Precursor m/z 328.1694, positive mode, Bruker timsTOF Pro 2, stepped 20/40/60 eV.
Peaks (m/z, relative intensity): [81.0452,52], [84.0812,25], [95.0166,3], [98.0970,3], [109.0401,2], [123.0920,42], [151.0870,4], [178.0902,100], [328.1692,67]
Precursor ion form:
[M+H]+
Which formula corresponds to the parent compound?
C15H25N3O3S
Compound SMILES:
CC(C)n1ccc(CC(=O)N2CCCCC2CS(C)(=O)=O)n1
Can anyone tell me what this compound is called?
1-[2-(methanesulfonylmethyl)piperidin-1-yl]-2-[1-(propan-2-yl)-1H-pyrazol-3-yl]ethan-1-one
